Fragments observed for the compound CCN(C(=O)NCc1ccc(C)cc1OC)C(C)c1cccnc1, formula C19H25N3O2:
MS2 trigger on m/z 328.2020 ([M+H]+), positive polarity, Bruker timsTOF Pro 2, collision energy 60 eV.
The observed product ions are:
72.081:4.2 [C4H10N+];77.039:29.1 [C6H5+];78.035:11.3 [C5H4N+];79.055:30.3 [C6H7+];80.050:32.3 [C5H6N+];91.055:8.5 [C7H7+];92.050:2.5 [C6H6N+];93.058:35.2 [C6H7N+];103.055:18.5 [C8H7+];105.070:66.5 [C8H9+];106.066:100.0 [C7H8N+];108.081:35.8 [C7H10N+];121.075:7.5 [C7H9N2+];122.084:3.8 [C7H10N2+];135.083:7.0 [C9H11O+]
